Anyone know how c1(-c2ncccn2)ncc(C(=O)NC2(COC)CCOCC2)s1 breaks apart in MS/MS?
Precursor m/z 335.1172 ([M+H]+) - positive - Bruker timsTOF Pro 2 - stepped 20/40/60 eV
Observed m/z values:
79.0288 3
93.0452 5
106.0402 2
120.0558 15
123.0015 3
137.0169 7
162.0122 3
164.0282 100
166.0241 6
190.0070 4
207.0339 35
209.0309 3
335.1180 94
Ion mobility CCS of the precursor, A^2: 180.9
